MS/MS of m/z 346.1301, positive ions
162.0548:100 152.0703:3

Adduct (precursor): [M+H]+. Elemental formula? C19H15N5O2. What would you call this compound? N-(3-{3-[3-(1H-PYRAZOL-5-YL)PHENYL]-1,2,4-OXADIAZOL-5-YL}PHENYL)ACETAMIDE. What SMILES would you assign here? CC(=O)Nc1cccc(-c2nc(-c3cccc(-c4ccn[nH]4)c3)no2)c1. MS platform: Orbitrap ID-X. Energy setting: 30% (normalized).
